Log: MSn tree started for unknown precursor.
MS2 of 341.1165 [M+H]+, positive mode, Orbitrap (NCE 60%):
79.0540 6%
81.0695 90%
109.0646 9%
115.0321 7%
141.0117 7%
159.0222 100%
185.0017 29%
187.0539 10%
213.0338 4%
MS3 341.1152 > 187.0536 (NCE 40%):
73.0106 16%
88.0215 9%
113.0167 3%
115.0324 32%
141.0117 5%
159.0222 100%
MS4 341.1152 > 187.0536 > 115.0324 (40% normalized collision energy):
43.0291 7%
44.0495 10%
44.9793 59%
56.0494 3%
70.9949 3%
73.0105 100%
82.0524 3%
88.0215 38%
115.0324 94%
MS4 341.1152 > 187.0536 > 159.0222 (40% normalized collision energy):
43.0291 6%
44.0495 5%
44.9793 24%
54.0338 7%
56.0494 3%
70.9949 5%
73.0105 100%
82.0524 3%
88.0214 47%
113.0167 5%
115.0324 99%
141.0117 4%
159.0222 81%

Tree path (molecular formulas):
C15H21N2O5S+ -(C8H10O3)-> C7H11N2O2S+ -(C3H4O2)-> C4H7N2S+
C15H21N2O5S+ -(C8H10O3)-> C7H11N2O2S+ -(C2H4)-> C5H7N2O2S+
Chemical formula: C15H20N2O5S. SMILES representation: CCOC(=O)c1sc(NC(=O)C2CCCCC2C(=O)O)nc1C.
